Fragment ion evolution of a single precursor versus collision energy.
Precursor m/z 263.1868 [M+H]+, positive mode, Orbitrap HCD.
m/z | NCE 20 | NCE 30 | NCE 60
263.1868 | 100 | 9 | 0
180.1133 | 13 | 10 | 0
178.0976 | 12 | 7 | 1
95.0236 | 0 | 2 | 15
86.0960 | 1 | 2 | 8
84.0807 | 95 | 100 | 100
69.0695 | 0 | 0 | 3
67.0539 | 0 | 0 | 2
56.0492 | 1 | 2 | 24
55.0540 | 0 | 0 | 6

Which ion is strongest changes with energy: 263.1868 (C14H23N4O+) at the low end, 84.0807 (C5H10N+) at the high end.
Fragments	180.1133 C9H14N3O+; 178.0976 C9H12N3O+; 95.0236 C4H3N2O+; 84.0807 C5H10N+; 56.0492 C3H6N+
Formula	C14H22N4O
Smiles	CC1(CNC(=O)c2cnn(C3CCCNC3)c2)CC1
